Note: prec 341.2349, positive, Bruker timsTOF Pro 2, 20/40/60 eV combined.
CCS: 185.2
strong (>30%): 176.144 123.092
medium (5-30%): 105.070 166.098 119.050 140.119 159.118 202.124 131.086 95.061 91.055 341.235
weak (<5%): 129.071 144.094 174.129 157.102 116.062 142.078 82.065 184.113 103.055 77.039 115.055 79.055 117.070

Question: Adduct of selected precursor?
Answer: [M+H]+
Question: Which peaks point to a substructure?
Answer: 91.055 = benzyl/tropylium
Question: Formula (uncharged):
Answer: C20H28N4O
Question: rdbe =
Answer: 9
Question: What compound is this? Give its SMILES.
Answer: Cc1ccc(C2CCCCN2C(=O)NC(C)Cc2cc(C)[nH]n2)cc1
